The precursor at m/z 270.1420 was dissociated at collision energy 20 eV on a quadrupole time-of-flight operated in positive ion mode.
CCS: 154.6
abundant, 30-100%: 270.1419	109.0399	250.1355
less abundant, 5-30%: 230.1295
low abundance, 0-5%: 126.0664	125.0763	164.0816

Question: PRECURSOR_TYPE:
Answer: [M+H]+
Question: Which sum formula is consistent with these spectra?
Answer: C13H17F2N3O
Question: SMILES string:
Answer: C1CCC2CC(F)(F)CC1N2C(=O)c1ccn(C)n1
